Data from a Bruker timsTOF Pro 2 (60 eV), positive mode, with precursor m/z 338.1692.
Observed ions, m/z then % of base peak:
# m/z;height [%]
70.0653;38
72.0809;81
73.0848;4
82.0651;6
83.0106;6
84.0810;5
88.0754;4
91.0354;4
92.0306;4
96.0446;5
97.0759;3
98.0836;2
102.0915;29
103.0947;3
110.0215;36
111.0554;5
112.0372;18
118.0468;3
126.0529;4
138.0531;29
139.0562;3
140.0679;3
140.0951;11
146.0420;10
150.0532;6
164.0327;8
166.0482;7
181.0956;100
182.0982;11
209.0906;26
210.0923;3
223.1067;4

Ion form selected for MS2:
[M+H]+
What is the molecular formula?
C14H22F3N3O3
Proposed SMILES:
COCCN1CCCN(C2CCN(CC(F)(F)F)C2=O)CC1=O
